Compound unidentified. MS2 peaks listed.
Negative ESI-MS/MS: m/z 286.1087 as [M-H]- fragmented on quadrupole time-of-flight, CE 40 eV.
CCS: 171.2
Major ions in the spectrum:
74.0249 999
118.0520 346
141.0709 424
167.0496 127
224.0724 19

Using [M-H]-, the arithmetic 286.1087 + 1.0073 gives 287.1160 Da for M.
Got 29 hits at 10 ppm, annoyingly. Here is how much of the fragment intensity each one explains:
C16H17NO4 +0.8 ppm, 100%
C9H17N7O2S -1.6 ppm, 100%
C8H21N3O6S +3.0 ppm, 100%
Equal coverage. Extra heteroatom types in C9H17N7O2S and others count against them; C16H17NO4 stands (+0.8 ppm, RDBE 9).
Reading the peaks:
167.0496 C12H7O-, loss of C4H9NO3
141.0709 C11H9-, loss of C5H7NO4
118.0520 C4H8NO3-, loss of C12H8O
74.0249 C2H4NO2-, loss of C14H12O2; glycinate
Rough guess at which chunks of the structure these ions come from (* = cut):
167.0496 *C(=O)Cc1cccc2ccccc12
141.0709 *Cc1cccc2ccccc12
118.0520 *NC(C(=O)O)C(C)O
74.0249 *NC(*)C(=O)O
Solution: 3-hydroxy-2-[2-(naphthalen-1-yl)acetamido]butanoic acid (C16H17NO4), SMILES CC(O)C(NC(=O)Cc1cccc2ccccc12)C(=O)O.
